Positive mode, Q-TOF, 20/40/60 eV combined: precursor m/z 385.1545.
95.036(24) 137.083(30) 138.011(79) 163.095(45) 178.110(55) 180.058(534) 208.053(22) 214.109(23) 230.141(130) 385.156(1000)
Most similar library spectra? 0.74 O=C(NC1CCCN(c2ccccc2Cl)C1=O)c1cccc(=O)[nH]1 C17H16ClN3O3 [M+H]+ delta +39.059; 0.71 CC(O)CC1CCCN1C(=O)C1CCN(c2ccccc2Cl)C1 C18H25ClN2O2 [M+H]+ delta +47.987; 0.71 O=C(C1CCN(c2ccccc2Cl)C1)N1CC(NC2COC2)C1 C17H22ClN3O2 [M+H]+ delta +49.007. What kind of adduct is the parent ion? [M+H]+. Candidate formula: C19H21ClN6O. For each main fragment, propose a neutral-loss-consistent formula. 180.058 C10H11ClN+, 178.110 C8H12N5+, 138.011 C7H5ClN+. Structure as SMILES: CC(C)c1cc(NC2CCCN(c3ccccc3Cl)C2=O)n2ncnc2n1.
